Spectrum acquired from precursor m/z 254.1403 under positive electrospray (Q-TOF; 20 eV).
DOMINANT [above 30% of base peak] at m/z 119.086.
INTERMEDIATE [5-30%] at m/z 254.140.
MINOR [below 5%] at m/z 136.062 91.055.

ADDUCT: [M+H]+
CANDIDATE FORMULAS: C14H15N5 (+1.1 ppm), C11H24FNS2 (-1.6 ppm), C13H19NO4 (+6.4 ppm), C10H23NO4S (-6.9 ppm), C8H17F2N5O2 (-7.9 ppm); 11 CHNOPSFCl formulas within 10 ppm
FORMULA: C14H15N5
RDBE: 10
SMILES: Cc1ccc(C)c(Cn2cnc3c(N)ncnc32)c1
